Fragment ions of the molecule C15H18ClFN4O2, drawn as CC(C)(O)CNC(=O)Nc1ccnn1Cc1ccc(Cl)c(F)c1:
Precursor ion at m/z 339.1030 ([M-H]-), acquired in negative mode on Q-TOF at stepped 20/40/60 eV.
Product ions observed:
Abundant at m/z 224.0396.
Less abundant at m/z 81.0336 94.0411 114.0559 128.9914 183.0132 339.1037.
Low abundance at m/z 108.9849 153.9866.
